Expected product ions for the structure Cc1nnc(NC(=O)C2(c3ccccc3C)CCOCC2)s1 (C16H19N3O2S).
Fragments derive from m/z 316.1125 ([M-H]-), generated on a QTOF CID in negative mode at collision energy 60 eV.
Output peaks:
strong (>30%): 243.114
medium (5-30%): 68.001 69.008 121.040 201.091 [C13H13O2-]
weak (<5%): 72.985 114.010 244.126
